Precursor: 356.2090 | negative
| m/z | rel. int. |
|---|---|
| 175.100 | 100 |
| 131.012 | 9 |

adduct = [M-H]-
formula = C19H27N5O2
fragments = 175.100 C9H11N4-
smiles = CC(C)c1nnc2ccc(NC(=O)C3COCCN3C3CCCC3)cn12
instrument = Bruker timsTOF Pro 2
collision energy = 60 eV
ccs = 216.2
